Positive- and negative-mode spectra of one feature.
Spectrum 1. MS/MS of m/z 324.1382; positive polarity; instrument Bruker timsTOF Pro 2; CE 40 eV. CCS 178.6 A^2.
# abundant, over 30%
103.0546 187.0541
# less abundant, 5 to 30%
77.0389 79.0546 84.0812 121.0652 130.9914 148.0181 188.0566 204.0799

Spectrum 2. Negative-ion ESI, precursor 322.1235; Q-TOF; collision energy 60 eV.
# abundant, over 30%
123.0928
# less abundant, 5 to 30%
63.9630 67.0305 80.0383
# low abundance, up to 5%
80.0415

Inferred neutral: 323.1309 from 324.1382 as [M+H]+, 323.1308 from 322.1235 as [M-H]-
So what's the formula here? C15H21N3O3S
Annotated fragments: from the [M-H]- precursor, 123.0928 C7H11N2-; 80.0383 C4H4N2-; 67.0305 C3H3N2-; 63.9630 O2S-
Top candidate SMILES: CC(C)Cn1cnc(S(=O)(=O)NC(CO)c2ccccc2)c1
